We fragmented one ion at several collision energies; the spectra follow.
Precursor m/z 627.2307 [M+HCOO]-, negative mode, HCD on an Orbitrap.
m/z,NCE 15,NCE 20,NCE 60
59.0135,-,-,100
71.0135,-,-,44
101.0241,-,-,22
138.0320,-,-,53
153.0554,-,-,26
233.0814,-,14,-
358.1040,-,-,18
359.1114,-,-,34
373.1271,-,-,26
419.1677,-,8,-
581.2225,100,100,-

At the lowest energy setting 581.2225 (C28H37O13-) is the base peak; at the highest, 59.0135 (C2H3O2-) is.
1. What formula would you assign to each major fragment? 581.2225 C28H37O13-, 373.1271 C20H21O7-, 359.1114 C19H19O7-, 358.1040 C19H18O7-, 233.0814 C13H13O4-, 153.0554 C8H9O3-, 138.0320 C7H6O3-, 101.0241 C4H5O3-
2. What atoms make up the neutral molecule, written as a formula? C28H38O13
3. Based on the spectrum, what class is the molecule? Lignans, neolignans and related compounds > Lignan glycosides
4. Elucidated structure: COc1cc(C2c3c(cc(OC)c(O)c3OC)CC(COC3OC(CO)C(O)C(O)C3O)C2CO)cc(OC)c1O
